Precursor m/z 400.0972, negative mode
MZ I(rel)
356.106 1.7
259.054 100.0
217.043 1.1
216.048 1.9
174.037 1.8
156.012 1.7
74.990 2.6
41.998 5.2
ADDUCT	[M-H]-
CANDIDATE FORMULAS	C19H19N3O5S (-0.2 ppm), C12H24F4NO5PS (-1.0 ppm), C20H12FN7O2 (+2.1 ppm); 90 CHNOPSFCl formulas within 5 ppm
FORMULA	C19H19N3O5S
DIAGNOSTIC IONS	41.998 = cyanate
GROUPS	carboxylic acid, amide, lactam, thioether, benzene ring
NAME	oxacillin
SMILES	Cc1onc(-c2ccccc2)c1C(=O)NC1C(=O)N2C1SC(C)(C)C2C(=O)O
INSTRUMENT	Orbitrap ID-X
COLLISION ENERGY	NCE 20%
